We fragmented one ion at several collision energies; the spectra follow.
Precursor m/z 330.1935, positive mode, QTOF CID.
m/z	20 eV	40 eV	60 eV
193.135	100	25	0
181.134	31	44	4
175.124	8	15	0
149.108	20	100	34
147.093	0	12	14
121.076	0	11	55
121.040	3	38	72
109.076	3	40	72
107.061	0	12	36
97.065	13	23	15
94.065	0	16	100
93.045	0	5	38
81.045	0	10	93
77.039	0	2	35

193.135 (C11H17N2O+) dominates at low energy and 94.065 (C6H8N+) at high energy.
ADDUCT: [M+H]+
FRAGMENTS: 193.135 C11H17N2O+, 181.134 C10H17N2O+, 175.124 C11H15N2+, 149.108 C9H13N2+, 147.093 C9H11N2+, 121.076 C7H9N2+, 121.040 C6H5N2O+, 109.076 C6H9N2+
FORMULA: C17H23N5O2
SMILES: Cc1ncncc1C(=O)NCC1CCCOC1c1cnn(CC)c1
